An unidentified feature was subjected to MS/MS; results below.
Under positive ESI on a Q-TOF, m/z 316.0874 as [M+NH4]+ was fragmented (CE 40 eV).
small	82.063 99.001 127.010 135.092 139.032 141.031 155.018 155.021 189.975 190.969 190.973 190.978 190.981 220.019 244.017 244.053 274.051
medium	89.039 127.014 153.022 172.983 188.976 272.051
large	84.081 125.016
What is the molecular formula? C13H15ClN2O2S. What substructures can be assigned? nitrile, sulfonamide, benzene ring, aryl chloride. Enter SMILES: Cc1ccc(Cl)c(S(=O)(=O)N(C)C2(C#N)CCC2)c1.
